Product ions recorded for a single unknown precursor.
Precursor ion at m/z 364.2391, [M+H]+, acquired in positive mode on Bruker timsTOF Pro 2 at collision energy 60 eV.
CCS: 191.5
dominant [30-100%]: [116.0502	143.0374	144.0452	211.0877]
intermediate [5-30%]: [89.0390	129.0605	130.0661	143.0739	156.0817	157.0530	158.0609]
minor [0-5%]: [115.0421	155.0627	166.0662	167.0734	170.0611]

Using [M+H]+, the arithmetic 364.2391 - 1.0073 gives 363.2318 Da for M.
19 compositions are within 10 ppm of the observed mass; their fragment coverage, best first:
C23H29N3O +2.1 ppm, 93%
C15H31ClFN7 +1.3 ppm, 71%
C20H30FN3O2 -1.1 ppm, 64%
C21H34NO2P -2.5 ppm, 64%
Best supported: C23H29N3O, mass error +2.1 ppm, RDBE 11.
Main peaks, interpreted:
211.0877 C13H11N2O+, loss of C10H19N
158.0609 C10H8NO+, loss of C13H22N2
157.0530 C10H7NO+, loss of C13H23N2
156.0817 C11H10N+, loss of C12H20N2O
144.0452 C9H6NO+, loss of C14H24N2
143.0739 C10H9N+, loss of C13H21N2O
143.0374 C9H5NO+, loss of C14H25N2
130.0661 C9H8N+, loss of C14H22N2O; indolylmethyl (quinolinium)
116.0502 C8H6N+, loss of C15H24N2O
Substructure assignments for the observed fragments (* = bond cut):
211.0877 *C(=O)c1cn(CCCC#N)c2ccccc12
158.0609 *Cn1cc(C(*)=O)c2ccccc21
157.0530 *Cn1cc(C(*)=O)c2ccccc21
156.0817 *CCCn1cc(*)c2ccccc21
The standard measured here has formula C23H29N3O and structure C(#N)CCCn1cc(C(=O)N(CC2CCCCC2)C2CC2)c2ccccc21.
